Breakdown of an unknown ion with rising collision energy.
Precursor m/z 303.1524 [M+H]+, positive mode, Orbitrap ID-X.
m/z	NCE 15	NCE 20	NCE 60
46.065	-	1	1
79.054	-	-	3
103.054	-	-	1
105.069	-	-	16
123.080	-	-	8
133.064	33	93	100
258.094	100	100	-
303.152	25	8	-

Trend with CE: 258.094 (C15H16NOS+) dominant early, 133.064 (C9H9O+) dominant late.
formula: C17H22N2OS
smiles: Cc1ccc(C(=O)NCC(c2ccsc2)N(C)C)cc1C
